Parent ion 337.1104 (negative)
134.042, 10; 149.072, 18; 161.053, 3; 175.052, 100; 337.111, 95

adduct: [M-H]-
candidate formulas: C18H15FN4O2 (-0.7 ppm), C17H22O5S (-3.3 ppm), C20H18O5 (+6.7 ppm), C19H24Cl2O (-8.1 ppm); 71 CHNOPSFCl formulas within 10 ppm
formula: C18H15FN4O2
fragments: 175.052 C9H7N2O2-; 161.053 C9H6FN2-; 149.072 C8H9N2O-
smiles: Cc1ccc(C(N)=O)cc1NC(=O)c1cc(F)ccc1-n1cccn1
instrument: Bruker timsTOF Pro 2
collision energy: 20 eV
ccs: 179.0
